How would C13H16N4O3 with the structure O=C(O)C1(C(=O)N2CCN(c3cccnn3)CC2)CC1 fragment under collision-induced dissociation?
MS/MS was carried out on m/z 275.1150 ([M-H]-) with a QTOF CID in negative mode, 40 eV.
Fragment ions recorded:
83.050	24	C5H7O-
84.046	3	C4H6NO-
93.046	14	C5H5N2-
94.042	18	C4H4N3-
110.061	100	C6H8NO-
118.041	7	C6H4N3-
120.056	76	C6H6N3-
160.052	3	C8H6N3O-
162.065	5
163.099	6	C8H11N4-
